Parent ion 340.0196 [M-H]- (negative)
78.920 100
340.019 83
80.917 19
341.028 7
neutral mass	341.0263
formula	C14H16BrNO4
fragments	78.920 Br-
diagnostic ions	78.920 = bromide
smiles	Cc1c(NC(=O)C2CCCCO2)cc(Br)cc1C(=O)O
instrument	Bruker timsTOF Pro 2
collision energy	20 eV
ccs	179.7
